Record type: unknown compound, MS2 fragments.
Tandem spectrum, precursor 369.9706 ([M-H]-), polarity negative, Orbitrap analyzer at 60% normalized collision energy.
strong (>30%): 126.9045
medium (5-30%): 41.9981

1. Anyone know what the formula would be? C9H11FIN3O4
2. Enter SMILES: Nc1nc(=O)n(C2OC(CO)C(O)C2F)cc1I
3. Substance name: Fiacitabine
